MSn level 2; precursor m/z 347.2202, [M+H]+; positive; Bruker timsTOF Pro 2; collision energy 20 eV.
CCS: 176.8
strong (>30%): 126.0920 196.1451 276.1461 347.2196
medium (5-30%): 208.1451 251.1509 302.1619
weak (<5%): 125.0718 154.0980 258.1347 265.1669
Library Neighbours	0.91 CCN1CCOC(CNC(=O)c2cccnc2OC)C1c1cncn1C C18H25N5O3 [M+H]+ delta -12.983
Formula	C17H26N6O2
Fragments	302.1619 C15H20N5O2+; 276.1461 C13H18N5O2+; 251.1509 C12H19N4O2+; 208.1451 C11H18N3O+; 196.1451 C10H18N3O+; 126.0920 C7H12NO+; 125.0718 C6H9N2O+
Neutral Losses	C2H7N (dimethylamine or ethylamine) to 302.1619
Smiles	CCN1CCOC(CNC(=O)Cc2cc(C)[nH]n2)C1c1cncn1C
